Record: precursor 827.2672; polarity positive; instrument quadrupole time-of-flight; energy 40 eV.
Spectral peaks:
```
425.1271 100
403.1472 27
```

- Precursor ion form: [2M+Na]+
- What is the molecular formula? C24H19FN2O3
